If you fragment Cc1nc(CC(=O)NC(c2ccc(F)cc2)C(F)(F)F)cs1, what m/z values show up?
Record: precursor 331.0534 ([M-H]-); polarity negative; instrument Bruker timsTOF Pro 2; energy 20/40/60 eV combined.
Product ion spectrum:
80.981 5, 108.976 5, 122.007 7, 135.025 3, 150.016 4, 160.021 4, 175.002 3, 182.007 3, 198.018 33, 202.014 55, 216.028 5, 218.024 3, 230.008 12, 243.040 65, 257.054 3, 271.035 22, 290.034 6, 291.041 100, 311.047 8, 331.054 34
